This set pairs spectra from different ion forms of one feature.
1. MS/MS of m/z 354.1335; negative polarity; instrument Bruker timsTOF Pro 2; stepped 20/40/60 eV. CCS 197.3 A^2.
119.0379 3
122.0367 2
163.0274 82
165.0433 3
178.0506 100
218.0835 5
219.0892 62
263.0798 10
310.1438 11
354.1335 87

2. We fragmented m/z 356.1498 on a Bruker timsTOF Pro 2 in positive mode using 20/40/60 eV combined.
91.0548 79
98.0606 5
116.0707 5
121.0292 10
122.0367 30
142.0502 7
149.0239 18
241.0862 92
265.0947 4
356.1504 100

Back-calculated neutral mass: 355.1408 from 354.1335 as [M-H]-; 355.1425 from 356.1498 as [M+H]+.
Q: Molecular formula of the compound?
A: C20H21NO5
Q: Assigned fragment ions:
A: from the [M+H]+ precursor, 241.0862 C15H13O3+, 149.0239 C8H5O3+, 122.0367 C7H6O2+, 121.0292 C7H5O2+, 91.0548 C7H7+
Q: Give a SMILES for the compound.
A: COc1cc(C(=O)N2CCC(C(=O)O)C2)ccc1OCc1ccccc1
